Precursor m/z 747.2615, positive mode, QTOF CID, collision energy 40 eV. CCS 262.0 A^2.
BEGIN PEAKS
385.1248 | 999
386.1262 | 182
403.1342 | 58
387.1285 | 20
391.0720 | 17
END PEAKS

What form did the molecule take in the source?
[2M+Na]+
What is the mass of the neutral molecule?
362.1354
Which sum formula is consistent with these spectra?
C18H17F3N4O
Can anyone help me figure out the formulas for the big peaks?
385.1248 C18H17F3N4NaO+
